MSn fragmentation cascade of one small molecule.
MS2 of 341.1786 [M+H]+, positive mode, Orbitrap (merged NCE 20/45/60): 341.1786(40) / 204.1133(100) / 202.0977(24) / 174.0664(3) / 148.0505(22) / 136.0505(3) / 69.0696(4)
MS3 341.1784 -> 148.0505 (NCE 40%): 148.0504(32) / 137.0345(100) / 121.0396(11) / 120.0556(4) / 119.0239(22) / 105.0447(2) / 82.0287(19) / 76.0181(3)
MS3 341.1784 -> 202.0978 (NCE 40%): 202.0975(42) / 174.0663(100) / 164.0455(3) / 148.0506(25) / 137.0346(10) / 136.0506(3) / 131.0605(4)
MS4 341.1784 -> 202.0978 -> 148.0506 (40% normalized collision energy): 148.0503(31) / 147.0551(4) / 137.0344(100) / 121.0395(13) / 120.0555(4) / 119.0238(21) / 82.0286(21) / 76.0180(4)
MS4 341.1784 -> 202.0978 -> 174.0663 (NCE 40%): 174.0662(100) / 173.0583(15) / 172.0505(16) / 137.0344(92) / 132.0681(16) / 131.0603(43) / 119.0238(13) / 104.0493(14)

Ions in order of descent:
C16H23F2N4O2+ -(C9H17F2NO)-> C7H6N3O+
C16H23F2N4O2+ -(C5H11F2NO)-> C11H12N3O+ -(C4H6)-> C7H6N3O+
C16H23F2N4O2+ -(C5H11F2NO)-> C11H12N3O+ -(C2H4)-> C9H8N3O+
Molecular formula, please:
C16H22F2N4O2
SMILES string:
O=C(Nc1ccc(N2CCCCC2)nc1)N1CCOCC(F)(F)C1
